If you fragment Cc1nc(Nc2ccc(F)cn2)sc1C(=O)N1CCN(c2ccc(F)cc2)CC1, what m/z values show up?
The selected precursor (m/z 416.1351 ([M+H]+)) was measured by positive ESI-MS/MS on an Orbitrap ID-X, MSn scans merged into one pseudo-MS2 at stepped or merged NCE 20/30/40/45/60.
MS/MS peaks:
42.0338[25]; 44.9793[34]; 70.9949[5]; 76.0194[3]; 86.0058[16]; 114.0349[9]; 123.0352[7]; 155.0072[9]; 208.0339[35]; 236.0288[100]; 416.1352[44]
